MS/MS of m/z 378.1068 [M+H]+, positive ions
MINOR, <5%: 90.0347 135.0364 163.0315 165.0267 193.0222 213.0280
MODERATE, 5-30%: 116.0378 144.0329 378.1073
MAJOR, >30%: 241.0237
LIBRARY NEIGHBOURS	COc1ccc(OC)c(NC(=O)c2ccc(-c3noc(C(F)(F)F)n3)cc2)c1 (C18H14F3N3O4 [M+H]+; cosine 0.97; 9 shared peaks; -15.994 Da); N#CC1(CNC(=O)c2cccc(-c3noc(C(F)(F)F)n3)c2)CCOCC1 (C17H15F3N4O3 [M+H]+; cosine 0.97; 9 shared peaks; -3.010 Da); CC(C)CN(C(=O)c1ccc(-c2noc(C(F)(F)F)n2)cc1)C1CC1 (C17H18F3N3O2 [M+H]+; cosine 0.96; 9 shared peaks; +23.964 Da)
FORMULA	C18H14F3N3O3
PRECURSOR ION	C18H15F3N3O3+
NAME	N-(2-methoxy-4-methylphenyl)-4-[5-(trifluoromethyl)-1,2,4-oxadiazol-3-yl]benzamide
SMILES	COc1cc(C)ccc1NC(=O)c1ccc(-c2noc(C(F)(F)F)n2)cc1
INSTRUMENT	Bruker timsTOF Pro 2
COLLISION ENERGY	20/40/60 eV combined
CCS	189.8
